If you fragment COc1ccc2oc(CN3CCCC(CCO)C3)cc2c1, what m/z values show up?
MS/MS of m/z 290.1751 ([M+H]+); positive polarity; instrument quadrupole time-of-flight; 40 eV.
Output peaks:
picco 118.042 int. 11 <C8H6O+>; picco 146.037 int. 12 <C9H6O2+>; picco 161.060 int. 100 <C10H9O2+>
